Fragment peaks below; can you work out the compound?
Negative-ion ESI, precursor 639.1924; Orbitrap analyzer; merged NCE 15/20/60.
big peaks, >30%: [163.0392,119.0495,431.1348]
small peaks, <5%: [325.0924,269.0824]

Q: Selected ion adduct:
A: [M+HCOO]-
Q: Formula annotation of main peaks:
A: 431.1348 C22H23O9-; 325.0924 C15H17O8-; 163.0392 C9H7O3-; 119.0495 C8H7O-
Q: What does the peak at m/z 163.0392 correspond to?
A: C9H7O3-
Q: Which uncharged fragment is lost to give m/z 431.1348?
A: C7H12O7
Q: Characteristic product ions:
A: 163.0392 = coumarate
Q: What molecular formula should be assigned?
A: C28H34O14
Q: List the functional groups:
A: ester, alcohol, glycoside, benzene ring
Q: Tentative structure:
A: O=C(C=Cc1ccc(OC2OC(CO)C(O)C(O)C2O)cc1)OCc1ccc(OC2OC(CO)C(O)C(O)C2O)cc1
Q: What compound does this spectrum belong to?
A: Shancigusin I
